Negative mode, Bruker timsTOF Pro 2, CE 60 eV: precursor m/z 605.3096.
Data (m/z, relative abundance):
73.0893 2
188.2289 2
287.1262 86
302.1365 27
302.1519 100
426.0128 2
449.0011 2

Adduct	[2M-H]-
Formula	C16H21N3O3
Fragments	302.1519 C16H20N3O3-
Groups	amide, phenol, methoxy, benzene ring, pyrazole
Smiles	COc1cc(CCNC(=O)Cc2c(C)n[nH]c2C)ccc1O
